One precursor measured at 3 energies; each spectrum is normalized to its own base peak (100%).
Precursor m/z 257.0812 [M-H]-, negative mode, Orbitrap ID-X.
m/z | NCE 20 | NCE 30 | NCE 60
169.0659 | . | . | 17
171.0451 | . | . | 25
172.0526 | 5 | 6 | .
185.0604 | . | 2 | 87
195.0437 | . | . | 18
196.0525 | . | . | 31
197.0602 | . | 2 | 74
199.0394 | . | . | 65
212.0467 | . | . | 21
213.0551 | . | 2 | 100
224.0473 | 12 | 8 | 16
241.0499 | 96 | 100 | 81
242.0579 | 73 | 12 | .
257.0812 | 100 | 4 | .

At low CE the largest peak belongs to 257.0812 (C15H13O4-); by high CE, 213.0551 (C13H9O3-) is largest.
Question: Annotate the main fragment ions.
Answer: 242.0579 C14H10O4-, 241.0499 C14H9O4-, 224.0473 C14H8O3-, 213.0551 C13H9O3-, 197.0602 C13H9O2-, 196.0525 C13H8O2-, 195.0437 C13H7O2-
Question: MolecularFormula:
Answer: C15H14O4
Question: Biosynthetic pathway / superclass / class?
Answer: Shikimates and Phenylpropanoids / Stilbenoids
Question: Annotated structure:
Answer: COc1ccc(C=Cc2cc(O)cc(O)c2)cc1O
Question: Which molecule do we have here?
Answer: Rhapontigenin
